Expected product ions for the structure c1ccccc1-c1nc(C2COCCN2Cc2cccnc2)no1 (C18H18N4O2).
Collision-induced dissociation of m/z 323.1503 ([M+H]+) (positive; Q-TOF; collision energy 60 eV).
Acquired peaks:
{65.0386, 14%},{67.0541, 5%},{77.0385, 14%},{78.0336, 3%},{80.0496, 4%},{92.0499, 100%},{93.0572, 33%},{94.0654, 64%},{105.0337, 14%}
CCS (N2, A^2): 176.4
